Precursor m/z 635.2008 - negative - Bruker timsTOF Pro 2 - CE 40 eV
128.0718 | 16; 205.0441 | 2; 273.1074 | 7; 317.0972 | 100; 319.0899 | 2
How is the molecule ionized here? [2M-H]-. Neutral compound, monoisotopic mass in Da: 318.1038. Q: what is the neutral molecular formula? C16H18N2O3S. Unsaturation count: 9. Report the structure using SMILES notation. CC1(C(=O)O)CCN(C(=O)CCc2nc3ccccc3s2)C1.
